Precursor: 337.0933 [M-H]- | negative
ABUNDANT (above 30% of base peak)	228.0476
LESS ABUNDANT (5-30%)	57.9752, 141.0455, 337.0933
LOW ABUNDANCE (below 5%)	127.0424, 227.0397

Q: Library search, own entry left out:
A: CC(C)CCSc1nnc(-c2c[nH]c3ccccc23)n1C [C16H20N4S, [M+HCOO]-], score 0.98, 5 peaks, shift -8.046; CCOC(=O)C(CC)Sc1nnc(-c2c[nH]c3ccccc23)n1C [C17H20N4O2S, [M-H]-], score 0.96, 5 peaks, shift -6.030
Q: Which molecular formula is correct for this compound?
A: C18H15FN4S
Q: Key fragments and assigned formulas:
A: 228.0476 C11H8N4S-; 227.0397 C11H7N4S-
Q: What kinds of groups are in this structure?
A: thioether, benzene ring, indole, aryl fluoride
Q: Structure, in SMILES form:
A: c1cc(CSc2nnc(-c3c[nH]c4ccccc34)n2C)ccc1F
Q: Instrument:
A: Orbitrap ID-X
Q: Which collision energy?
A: merged NCE 15/20/60
